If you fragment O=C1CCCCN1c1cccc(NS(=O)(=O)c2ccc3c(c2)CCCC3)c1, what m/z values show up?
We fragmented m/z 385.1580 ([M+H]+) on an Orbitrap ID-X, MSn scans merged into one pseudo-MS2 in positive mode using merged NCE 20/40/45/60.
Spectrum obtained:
strong (>30%): 385.158 [C21H25N2O3S+] 190.110 [C11H14N2O+] 134.084 [C8H10N2+]
medium (5-30%): 189.102 [C11H13N2O+] 133.076 [C8H9N2+] 121.076 [C7H9N2+] 161.107 [C10H13N2+] 162.115 [C10H14N2+]
